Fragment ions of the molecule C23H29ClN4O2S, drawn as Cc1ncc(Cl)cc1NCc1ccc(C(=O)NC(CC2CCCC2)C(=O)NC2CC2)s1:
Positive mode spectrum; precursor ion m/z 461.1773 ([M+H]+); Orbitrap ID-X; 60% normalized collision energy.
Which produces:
{97.0104, 23}
{110.9896, 179}
{123.9974, 69}
{142.0290, 21}
{144.0207, 30}
{201.0478, 57}
{203.0370, 64}
{204.0446, 78}
{222.0013, 25}
{237.0246, 999}
{265.0193, 184}
